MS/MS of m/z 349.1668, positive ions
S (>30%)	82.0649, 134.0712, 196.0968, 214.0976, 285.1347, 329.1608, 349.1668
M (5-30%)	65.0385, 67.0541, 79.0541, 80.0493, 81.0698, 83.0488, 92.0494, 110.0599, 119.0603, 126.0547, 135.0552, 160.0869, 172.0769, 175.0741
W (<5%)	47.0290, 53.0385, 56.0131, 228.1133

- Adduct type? [M+H]+
- Elemental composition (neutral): C17H21FN4O3
- Substructures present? carbamate; pyridine; piperidine
- Output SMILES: Cc1cccc(-c2noc(CC3CCN(C(=O)OCCF)CC3)n2)n1
- MS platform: Orbitrap ID-X, MSn scans merged into one pseudo-MS2
- Energy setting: NCE 20/30/40/60 merged
